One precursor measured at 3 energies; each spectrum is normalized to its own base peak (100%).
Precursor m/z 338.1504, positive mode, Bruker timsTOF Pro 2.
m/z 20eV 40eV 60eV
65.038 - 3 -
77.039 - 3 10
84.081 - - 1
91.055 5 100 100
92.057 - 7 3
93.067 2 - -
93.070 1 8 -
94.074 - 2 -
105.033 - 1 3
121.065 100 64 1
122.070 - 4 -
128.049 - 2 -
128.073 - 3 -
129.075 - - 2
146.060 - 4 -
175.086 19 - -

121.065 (C8H9O+) rules the low-energy spectrum, and 91.055 (C7H7+) rules the high-energy one.
Which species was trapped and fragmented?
[M+H]+
Q: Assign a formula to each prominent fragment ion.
175.086 C10H11N2O+, 121.065 C8H9O+, 91.055 C7H7+, 77.039 C6H5+
So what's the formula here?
C19H19N3O3
Structure, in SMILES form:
COc1ccccc1CNC(=O)NCc1cc(-c2ccccc2)on1
